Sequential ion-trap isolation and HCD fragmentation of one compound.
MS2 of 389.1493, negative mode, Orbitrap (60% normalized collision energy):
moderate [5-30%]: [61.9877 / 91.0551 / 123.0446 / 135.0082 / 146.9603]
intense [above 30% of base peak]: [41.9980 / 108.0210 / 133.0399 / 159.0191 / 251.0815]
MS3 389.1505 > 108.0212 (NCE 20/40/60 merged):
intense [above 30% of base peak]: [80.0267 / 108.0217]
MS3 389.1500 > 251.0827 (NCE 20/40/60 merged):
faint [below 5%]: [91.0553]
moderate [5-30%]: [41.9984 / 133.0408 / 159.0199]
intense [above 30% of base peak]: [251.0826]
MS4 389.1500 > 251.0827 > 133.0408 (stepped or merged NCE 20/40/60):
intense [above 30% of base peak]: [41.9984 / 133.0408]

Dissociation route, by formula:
C23H21N2O4- -(C8H10O2)-> C15H11N2O2- -(C8H6O)-> C7H5N2O-
Which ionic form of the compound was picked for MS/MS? [M-H]-
Formula: C23H22N2O4
Identity: 2,6-dimethoxy-N-{3-[(2-methylbenzoyl)amino]phenyl}benzamide
Canonical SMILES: COc1cccc(OC)c1C(=O)Nc1cccc(NC(=O)c2ccccc2C)c1
